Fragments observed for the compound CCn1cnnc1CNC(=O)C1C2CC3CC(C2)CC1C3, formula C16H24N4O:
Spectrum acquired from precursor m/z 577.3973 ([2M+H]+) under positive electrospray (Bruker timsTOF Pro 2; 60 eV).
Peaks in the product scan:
MAJOR (> 30 %): 127.099 289.204 | MODERATE (5–30 %): 135.118 98.072 | MINOR (≤ 5 %): 110.073
CCS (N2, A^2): 241.1
